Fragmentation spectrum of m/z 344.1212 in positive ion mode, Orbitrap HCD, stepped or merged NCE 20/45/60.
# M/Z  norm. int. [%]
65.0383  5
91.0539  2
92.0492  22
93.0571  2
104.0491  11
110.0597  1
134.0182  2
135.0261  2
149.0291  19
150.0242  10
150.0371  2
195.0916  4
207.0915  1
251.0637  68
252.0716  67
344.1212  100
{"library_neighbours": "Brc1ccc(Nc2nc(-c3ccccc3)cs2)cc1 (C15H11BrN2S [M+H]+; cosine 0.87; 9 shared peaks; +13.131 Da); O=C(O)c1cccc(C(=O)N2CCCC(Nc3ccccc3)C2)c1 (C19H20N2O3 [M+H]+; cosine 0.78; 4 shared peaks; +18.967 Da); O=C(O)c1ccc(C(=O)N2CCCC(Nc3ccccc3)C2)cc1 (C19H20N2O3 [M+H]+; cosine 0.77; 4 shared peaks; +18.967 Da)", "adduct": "[M+H]+", "formula": "C21H17N3S", "fragments": "252.0716 C15H12N2S+; 251.0637 C15H11N2S+; 92.0492 C6H6N+", "groups": "benzene ring, pyridine, thiazole", "smiles": "c1ccc(N=c2scc(-c3ccccc3)n2Cc2cccnc2)cc1"}
